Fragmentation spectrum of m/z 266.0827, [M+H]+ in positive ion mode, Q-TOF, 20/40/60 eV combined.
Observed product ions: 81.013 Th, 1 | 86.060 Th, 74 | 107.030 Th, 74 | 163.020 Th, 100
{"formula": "C13H12FNO4", "groups": "ester, amide, benzene ring, furan, aryl fluoride", "smiles": "CNC(=O)CCOC(=O)c1cc2cc(F)ccc2o1", "name": "2-(methylcarbamoyl)ethyl 5-fluoro-1-benzofuran-2-carboxylate"}
